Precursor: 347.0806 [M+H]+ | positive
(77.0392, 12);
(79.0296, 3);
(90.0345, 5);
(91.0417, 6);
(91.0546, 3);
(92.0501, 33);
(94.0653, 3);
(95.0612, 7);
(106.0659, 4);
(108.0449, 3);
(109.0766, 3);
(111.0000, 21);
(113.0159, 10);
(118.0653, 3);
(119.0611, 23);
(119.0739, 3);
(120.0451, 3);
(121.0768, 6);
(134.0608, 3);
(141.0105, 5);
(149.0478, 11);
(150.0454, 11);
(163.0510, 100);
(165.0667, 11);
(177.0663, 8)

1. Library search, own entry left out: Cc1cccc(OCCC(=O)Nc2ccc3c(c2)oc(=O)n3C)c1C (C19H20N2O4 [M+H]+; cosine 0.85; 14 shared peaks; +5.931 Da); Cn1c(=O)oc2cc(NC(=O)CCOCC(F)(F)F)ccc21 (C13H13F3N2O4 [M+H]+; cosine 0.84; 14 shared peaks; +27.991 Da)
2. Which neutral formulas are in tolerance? C14H12FN6O2P (-2.9 ppm), C16H15FN4S2 (+3.2 ppm), C17H15ClN2O4 (+3.7 ppm), C17H15ClF4O (-4.1 ppm), C17H12F2N2O4 (-9.2 ppm); 110 CHNOPSFCl formulas within 10 ppm
3. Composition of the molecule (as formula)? C17H15ClN2O4
4. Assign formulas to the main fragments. 177.0663 C9H9N2O2+, 165.0667 C8H9N2O2+, 163.0510 C8H7N2O2+, 119.0611 C7H7N2+, 113.0159 C6H6Cl+, 111.0000 C6H4Cl+, 92.0501 C6H6N+, 77.0392 C6H5+
5. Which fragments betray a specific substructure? 77.0392 = phenyl
6. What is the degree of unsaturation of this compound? 11
7. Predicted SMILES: Cn1c(=O)oc2cc(NC(=O)CCOc3ccccc3Cl)ccc21
8. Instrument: Bruker timsTOF Pro 2
9. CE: 60 eV
